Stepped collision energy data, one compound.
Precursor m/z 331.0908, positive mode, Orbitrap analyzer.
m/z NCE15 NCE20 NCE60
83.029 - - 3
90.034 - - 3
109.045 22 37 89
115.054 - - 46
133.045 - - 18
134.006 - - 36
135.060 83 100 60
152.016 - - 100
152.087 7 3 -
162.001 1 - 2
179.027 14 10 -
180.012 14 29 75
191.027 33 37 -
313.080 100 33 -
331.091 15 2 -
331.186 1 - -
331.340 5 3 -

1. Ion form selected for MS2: [M+H]+
2. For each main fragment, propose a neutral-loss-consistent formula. 313.080 C17H14FN2OS+; 191.027 C9H7N2OS+; 179.027 C8H7N2OS+; 135.060 C9H8F+; 134.006 C7H4NS+; 133.045 C9H6F+; 115.054 C9H7+; 109.045 C7H6F+
3. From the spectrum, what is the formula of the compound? C17H15FN2O2S
4. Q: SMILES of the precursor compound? O=C(NCC(CO)c1ccc(F)cc1)c1nsc2ccccc12
